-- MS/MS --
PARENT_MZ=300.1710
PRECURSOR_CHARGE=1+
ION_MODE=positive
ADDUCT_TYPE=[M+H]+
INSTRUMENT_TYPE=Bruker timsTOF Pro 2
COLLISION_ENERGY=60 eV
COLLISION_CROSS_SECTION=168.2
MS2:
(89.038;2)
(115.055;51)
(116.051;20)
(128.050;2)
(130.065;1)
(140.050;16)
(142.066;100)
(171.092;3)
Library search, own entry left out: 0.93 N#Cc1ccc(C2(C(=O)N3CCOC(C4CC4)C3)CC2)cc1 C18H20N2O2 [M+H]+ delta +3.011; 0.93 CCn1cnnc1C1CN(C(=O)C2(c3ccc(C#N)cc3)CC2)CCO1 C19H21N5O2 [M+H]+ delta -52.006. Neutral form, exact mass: 299.1634. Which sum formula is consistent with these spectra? C17H21N3O2. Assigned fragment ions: 171.092 C11H11N2+; 142.066 C10H8N+; 140.050 C10H6N+. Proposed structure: c1(CNCC2(C(N)=O)CCOCC2)ccc2ccccc2n1.
